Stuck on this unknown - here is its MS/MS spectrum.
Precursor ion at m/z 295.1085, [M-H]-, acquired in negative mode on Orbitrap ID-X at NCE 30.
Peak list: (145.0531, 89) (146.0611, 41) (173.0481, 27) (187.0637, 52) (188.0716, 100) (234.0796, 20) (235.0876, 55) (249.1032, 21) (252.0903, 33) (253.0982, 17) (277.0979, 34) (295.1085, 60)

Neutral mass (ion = [M-H]-): 295.1085 + 1.0073 = 296.1158 Da.
Considering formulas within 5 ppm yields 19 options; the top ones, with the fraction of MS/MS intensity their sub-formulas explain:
C17H16N2O3 -1.1 ppm, 100%
C8H18FN6O3P -1.4 ppm, 100%
C9H18ClFN6O2 -2.0 ppm, 92%
C11H17N6O2P +2.4 ppm, 89%
C10H13FN8O2 +4.1 ppm, 89%
Candidate C17H16N2O3 preferred (-1.1 ppm, RDBE 11); candidates such as C8H18FN6O3P achieve the same coverage only with more heteroatom kinds.
Peak-by-peak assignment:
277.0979 C17H13N2O2-, loss of water (H2O)
252.0903 C15H12N2O2-, loss of C2H3O
235.0876 C15H11N2O-, loss of C2H4O2
188.0716 C11H10NO2-, loss of C6H5NO
187.0637 C11H9NO2-, loss of C6H6NO
146.0611 C9H8NO-, loss of C8H7NO2
145.0531 C9H7NO-, loss of C8H8NO2
Parts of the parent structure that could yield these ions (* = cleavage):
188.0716 *c1cc(O)cc(-c2c(C)noc2C)c1
187.0637 *c1cc(O)cc(-c2c(C)noc2C)c1
Superclass/class: Benzenoids > Phenols > 1-hydroxy-4-unsubstituted benzenoids
The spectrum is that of OXFBD04, C17H16N2O3, SMILES Cc1noc(C)c1-c1cc(O)cc(C(O)c2cccnc2)c1.
